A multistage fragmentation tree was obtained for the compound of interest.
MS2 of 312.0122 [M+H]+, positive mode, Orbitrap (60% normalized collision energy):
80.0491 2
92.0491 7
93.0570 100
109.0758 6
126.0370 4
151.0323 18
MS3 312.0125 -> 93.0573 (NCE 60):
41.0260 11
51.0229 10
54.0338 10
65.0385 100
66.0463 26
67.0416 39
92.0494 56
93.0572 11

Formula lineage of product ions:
C13H12Cl2N3S+ -(C7H5Cl2N2S)-> C6H7N+
formula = C13H11Cl2N3S
smiles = SC(=NCc1cccnc1)Nc1ccc(Cl)c(Cl)c1
